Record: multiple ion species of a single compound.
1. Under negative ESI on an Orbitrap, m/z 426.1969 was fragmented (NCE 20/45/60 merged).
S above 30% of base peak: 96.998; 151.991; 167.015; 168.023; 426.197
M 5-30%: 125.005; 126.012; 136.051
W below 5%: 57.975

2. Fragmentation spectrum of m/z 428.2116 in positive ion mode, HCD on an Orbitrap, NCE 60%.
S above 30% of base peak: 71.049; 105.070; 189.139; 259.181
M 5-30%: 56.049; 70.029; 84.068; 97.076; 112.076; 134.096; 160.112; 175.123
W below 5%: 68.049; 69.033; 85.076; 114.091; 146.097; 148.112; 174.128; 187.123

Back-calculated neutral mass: 427.2042 from 426.1969 as [M-H]-, 427.2043 from 428.2116 as [M+H]+.
Formula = C22H29N5O2S
Fragments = from the [M+H]+ precursor, 259.181 C16H23N2O+, 189.139 C12H17N2+, 134.096 C9H12N+, 105.070 C8H9+, 71.049 C4H7O+
Smiles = CC(=O)Nc1ccc(SCCCC(=O)N2CCN(CCc3ccccc3)CC2)nn1
